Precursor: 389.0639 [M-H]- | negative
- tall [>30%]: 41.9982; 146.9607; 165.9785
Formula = C18H18N2O4S2
Instrument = Orbitrap ID-X
Collision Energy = NCE 60%
